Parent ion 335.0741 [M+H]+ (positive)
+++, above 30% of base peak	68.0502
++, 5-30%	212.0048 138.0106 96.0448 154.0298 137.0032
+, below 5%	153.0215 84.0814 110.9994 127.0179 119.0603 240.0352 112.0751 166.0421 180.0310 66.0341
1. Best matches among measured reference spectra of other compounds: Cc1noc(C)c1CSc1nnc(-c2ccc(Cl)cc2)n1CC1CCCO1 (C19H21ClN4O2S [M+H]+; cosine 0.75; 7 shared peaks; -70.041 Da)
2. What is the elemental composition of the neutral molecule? C15H15ClN4OS
3. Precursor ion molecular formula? C15H16ClN4OS+
4. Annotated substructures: thioether; benzene ring; aryl chloride
5. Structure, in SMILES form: CCn1c(SCc2coc(C)n2)nnc1-c1cccc(Cl)c1
6. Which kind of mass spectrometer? Bruker timsTOF Pro 2
7. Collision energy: 60 eV
